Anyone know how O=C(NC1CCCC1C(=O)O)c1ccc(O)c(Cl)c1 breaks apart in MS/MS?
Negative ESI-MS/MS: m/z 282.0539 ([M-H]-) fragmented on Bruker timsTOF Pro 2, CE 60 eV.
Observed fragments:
**Abundant** 91.0191 126.9952 128.0714
**Less abundant** 93.0348 134.0246 146.0613
